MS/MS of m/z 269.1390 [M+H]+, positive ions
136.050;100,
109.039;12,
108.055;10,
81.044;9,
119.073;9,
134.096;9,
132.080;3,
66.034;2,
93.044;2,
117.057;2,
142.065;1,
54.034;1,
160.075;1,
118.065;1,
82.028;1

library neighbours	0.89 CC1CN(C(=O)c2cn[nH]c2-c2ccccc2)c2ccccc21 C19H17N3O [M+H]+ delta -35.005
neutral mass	268.1324
formula	C15H16N4O
fragments	136.050 C6H6N3O+, 134.096 C9H12N+, 119.073 C8H9N+, 108.055 C5H6N3+, 81.044 C4H5N2+
smiles	Cc1ccc2c(c1)CCN2C(=O)Nc1cnc(C)nc1
instrument	Orbitrap ID-X
collision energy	NCE 60%
